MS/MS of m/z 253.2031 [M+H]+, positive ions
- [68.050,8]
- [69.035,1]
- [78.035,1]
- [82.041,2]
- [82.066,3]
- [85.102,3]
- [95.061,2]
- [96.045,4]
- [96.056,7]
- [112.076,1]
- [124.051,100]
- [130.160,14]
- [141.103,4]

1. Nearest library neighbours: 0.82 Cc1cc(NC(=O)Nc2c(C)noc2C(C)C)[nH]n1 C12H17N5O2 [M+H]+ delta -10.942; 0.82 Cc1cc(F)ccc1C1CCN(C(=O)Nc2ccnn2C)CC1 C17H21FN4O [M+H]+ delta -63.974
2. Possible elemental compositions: C10H25FN4O2 (-1.3 ppm), C13H24N4O (+3.2 ppm)
3. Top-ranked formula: C13H24N4O
4. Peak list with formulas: 130.160 C8H20N+, 124.051 C5H6N3O+, 96.056 C4H6N3+, 96.045 C5H6NO+, 68.050 C4H6N+
5. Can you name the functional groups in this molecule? amide
6. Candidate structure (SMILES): CCC(CC)CN(CC)C(=O)CCc1c[nH]nn1
7. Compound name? N-ethyl-N-(2-ethylbutyl)-3-(1H-1,2,3-triazol-4-yl)propanamide
8. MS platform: Bruker timsTOF Pro 2
9. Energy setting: 40 eV
10. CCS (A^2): 163.7
